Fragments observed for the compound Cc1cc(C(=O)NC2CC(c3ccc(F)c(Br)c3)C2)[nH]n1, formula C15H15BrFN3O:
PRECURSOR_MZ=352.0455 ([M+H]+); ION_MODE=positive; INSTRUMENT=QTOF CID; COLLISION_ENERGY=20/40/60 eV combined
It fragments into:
mz,intensity
352.0465,11
226.9871,6
186.9557,2
148.0686,63
147.0611,76
146.0534,11
133.0455,18
127.0550,13
126.0667,19
115.0545,4
109.0399,100
Ion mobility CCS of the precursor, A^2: 180.9
